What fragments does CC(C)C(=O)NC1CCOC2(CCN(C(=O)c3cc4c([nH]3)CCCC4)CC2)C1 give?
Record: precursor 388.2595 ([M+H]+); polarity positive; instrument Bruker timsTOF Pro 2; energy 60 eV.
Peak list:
74.0605 = 140 / 77.0392 = 51 / 79.0548 = 58 / 81.0705 = 70 / 88.0762 = 61 / 91.0545 = 76 / 93.0703 = 77 / 95.0734 = 27 / 98.0971 = 30 / 103.0550 = 23 /
107.0858 = 48 / 110.0967 = 642 / 118.0659 = 40 / 120.0812 = 133 / 148.0760 = 999 / 154.1225 = 29
